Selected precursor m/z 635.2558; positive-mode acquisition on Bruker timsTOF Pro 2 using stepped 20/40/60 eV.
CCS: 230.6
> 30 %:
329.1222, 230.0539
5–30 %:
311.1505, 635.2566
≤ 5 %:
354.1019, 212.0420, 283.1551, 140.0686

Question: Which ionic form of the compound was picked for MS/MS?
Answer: [2M+Na]+
Question: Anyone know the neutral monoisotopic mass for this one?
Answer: 306.1328
Question: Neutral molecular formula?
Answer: C14H18N4O4
Question: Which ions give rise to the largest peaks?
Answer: 329.1222 C14H18N4NaO4+
Question: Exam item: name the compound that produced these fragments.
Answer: 2-(2-{5-methyl-7-oxo-4H,7H-pyrazolo[1,5-a]pyrimidin-6-yl}-N-propylacetamido)acetic acid
Question: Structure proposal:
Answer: CCCN(CC(=O)O)C(=O)Cc1c(C)[nH]c2ccnn2c1=O
